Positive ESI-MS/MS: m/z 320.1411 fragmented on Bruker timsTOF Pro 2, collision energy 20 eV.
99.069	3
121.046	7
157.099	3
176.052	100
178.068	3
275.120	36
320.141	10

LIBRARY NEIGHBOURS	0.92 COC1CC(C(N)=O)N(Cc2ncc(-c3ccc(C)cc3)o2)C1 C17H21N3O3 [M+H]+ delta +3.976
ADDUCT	[M+H]+
NEUTRAL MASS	319.1332
FORMULA	C16H18FN3O3
FRAGMENTS	275.120 C15H16FN2O2+; 178.068 C10H9FNO+; 176.052 C10H7FNO+
SMILES	O=C(N)C1C(C)OCCN1Cc1ncc(-c2ccc(F)cc2)o1
